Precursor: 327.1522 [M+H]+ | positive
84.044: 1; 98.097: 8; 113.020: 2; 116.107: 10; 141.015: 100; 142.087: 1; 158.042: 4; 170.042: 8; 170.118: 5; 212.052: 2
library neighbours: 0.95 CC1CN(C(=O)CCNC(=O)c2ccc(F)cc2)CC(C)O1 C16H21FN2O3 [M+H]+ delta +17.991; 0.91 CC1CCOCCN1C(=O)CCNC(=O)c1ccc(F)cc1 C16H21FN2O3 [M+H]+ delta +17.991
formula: C16H20F2N2O3
precursor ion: C16H21F2N2O3+
fragments: 170.118 C9H16NO2+, 170.042 C8H6F2NO+, 158.042 C7H6F2NO+, 141.015 C7H3F2O+, 116.107 C6H14NO+, 98.097 C6H12N+
groups: amide, benzene ring, morpholine, aryl fluoride
smiles: CC1CN(C(=O)CCNC(=O)c2ccc(F)cc2F)CC(C)O1
instrument: Bruker timsTOF Pro 2
collision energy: 40 eV
ccs: 177.1
